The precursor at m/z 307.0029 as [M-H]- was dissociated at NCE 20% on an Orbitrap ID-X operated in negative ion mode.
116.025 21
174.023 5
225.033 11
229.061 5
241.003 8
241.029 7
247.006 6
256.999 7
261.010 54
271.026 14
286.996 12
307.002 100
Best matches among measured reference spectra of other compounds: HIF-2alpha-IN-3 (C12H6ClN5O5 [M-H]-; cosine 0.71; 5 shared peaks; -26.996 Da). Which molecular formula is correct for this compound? C12H6ClFN4O3. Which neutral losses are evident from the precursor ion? FH (hydrogen fluoride) to 286.996; ClH (hydrogen chloride) to 271.026; NO2 (a nitro radical) to 261.010. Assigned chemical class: Organoheterocyclic compounds > Benzoxadiazoles. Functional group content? aniline nitrogen, nitro, benzene ring, aryl fluoride, aryl chloride. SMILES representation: c1(Nc2cc(F)cc(Cl)c2)ccc2nonc2c1[N+](=O)[O-].
